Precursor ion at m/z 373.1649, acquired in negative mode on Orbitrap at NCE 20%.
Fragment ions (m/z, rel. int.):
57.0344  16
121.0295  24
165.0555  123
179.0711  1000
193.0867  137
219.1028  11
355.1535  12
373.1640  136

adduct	[M-H]-
formula	C21H26O6
name	(5S)-5-hydroxy-1,7-bis(4-hydroxy-3-methoxyphenyl)heptan-3-one
smiles	C(Cc1ccc(O)c(OC)c1)C(O)CC(=O)CCc1ccc(O)c(OC)c1
reported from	Zingiber officinale
